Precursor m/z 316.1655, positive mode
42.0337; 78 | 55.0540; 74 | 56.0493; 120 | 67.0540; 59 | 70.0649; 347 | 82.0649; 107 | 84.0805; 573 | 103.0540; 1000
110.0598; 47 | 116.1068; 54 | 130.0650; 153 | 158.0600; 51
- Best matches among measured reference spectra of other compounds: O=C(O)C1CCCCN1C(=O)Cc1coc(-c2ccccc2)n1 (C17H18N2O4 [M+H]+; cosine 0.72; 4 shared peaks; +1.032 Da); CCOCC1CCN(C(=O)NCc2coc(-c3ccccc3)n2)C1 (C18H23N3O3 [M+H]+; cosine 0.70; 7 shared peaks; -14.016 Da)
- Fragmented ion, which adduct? [M+H]+
- Exact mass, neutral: 315.1583
- Formula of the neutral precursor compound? C17H21N3O3
- Connectivity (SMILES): COC1CCCN(C(=O)NCc2coc(-c3ccccc3)n2)C1
- Instrument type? Orbitrap ID-X
- CE: NCE 60
